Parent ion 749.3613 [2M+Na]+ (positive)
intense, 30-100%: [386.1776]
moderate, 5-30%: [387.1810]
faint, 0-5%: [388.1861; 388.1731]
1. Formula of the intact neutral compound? C18H23F2N5O
2. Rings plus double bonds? 9
3. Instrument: Bruker timsTOF Pro 2
4. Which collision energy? 40 eV
5. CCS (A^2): 262.3
